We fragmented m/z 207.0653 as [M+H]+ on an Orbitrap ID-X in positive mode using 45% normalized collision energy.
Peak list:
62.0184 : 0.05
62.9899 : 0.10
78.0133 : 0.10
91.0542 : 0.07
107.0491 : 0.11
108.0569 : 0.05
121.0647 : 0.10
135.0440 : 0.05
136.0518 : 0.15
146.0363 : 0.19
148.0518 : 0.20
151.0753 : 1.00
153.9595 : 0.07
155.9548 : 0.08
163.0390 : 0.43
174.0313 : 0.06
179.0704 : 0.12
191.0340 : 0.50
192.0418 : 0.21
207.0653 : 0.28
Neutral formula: C11H10O4. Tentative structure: COc1cc2ccc(=O)oc2cc1OC. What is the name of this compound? Scoparone.
